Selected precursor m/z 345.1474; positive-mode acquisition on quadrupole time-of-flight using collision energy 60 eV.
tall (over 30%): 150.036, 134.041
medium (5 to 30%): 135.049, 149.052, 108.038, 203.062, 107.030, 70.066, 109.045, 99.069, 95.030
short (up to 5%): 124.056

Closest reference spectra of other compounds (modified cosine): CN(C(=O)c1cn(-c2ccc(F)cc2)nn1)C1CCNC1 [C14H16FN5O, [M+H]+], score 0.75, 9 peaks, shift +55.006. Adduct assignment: [M+H]+. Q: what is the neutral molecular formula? C16H17FN6O2. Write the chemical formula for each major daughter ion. 203.062 C11H8FN2O+, 149.052 C8H6FN2+, 108.038 C7H5F+, 107.030 C7H4F+, 70.066 C4H8N+. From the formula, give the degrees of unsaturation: 11. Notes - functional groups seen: secondary amine; benzene ring; morpholine; aryl fluoride. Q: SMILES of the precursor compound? n1c(-c2ccc(Cn3cncn3)c(F)c2)noc1C1CNCC(C)O1.
